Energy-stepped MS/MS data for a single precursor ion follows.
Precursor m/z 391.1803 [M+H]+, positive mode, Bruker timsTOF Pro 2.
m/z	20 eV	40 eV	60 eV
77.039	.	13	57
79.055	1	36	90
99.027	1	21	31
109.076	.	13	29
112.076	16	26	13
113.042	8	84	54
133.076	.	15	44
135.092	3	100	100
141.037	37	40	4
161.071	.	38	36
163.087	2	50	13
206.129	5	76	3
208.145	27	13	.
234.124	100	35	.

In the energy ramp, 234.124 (C12H16N3O2+) starts as the base peak and 135.092 (C8H11N2+) ends as it.
{"formula": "C19H26N4O3S", "smiles": "CCN1C(=O)CC(C(=O)NC(CO)c2sccc2C)C1c1cnn(C)c1C"}
